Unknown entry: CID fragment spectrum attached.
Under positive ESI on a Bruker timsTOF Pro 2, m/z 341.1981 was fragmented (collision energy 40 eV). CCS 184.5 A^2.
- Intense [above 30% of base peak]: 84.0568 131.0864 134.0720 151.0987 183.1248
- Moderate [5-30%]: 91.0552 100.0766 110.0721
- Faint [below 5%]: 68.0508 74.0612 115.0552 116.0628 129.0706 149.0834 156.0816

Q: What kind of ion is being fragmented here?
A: [M+H]+
Q: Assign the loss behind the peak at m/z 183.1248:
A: C11H10O
Q: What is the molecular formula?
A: C19H24N4O2
Q: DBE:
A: 10
Q: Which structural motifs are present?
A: amide; methoxy; benzene ring; pyrrolidine
Q: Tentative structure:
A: COC1CC(c2nc(C)n[nH]2)N(C(=O)Cc2ccc3c(c2)CCC3)C1
